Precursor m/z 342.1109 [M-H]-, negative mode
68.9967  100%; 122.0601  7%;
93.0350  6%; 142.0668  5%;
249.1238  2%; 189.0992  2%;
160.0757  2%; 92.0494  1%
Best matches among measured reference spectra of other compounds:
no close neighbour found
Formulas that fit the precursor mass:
C12H20F3N3O3S (+1.3 ppm), C10H23ClN5O4P (+1.6 ppm), C12H23F2N3O2S2 (-5.2 ppm); 67 CHNOPSFCl formulas within 10 ppm
Determine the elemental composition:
C12H20F3N3O3S
Neutral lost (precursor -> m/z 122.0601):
C5H11F3N2O2S
SMILES:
CNS(=O)(=O)N1CCC(C(=O)NC(C2CC2)C(F)(F)F)CC1
Instrument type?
Bruker timsTOF Pro 2
Collision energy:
60 eV
Collision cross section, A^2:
169.2
